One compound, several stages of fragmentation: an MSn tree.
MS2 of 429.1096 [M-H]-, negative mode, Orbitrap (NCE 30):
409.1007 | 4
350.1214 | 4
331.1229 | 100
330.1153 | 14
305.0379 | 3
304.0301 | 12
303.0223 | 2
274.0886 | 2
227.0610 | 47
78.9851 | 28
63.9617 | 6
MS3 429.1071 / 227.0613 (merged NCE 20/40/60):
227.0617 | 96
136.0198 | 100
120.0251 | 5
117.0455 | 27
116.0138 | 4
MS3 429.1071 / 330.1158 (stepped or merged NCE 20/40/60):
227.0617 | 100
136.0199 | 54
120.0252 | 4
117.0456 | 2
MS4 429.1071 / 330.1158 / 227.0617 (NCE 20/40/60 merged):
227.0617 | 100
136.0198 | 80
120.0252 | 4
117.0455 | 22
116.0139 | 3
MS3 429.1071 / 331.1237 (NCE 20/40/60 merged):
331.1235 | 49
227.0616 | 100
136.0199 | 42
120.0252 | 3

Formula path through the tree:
C22H19F2N2O3S-, minus CH3FO2S gives C21H16FN2O-
Proposed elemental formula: C22H20F2N2O3S
Tentative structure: Cc1ccccc1CN(c1ccc(C(=O)Nc2ccc(F)cc2F)cc1)S(C)(=O)=O
